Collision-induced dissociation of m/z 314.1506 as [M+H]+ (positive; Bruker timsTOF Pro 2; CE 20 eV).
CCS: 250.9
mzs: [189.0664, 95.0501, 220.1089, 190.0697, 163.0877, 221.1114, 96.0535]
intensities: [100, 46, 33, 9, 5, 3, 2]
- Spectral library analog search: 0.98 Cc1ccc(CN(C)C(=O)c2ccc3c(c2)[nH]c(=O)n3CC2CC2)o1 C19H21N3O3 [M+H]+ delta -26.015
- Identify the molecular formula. C17H19N3O3
- Sum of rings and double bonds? 10
- Elucidated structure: c1cc2c(cc1C(=O)N(C)Cc1ccc(C)o1)[nH]c(=O)n2CC
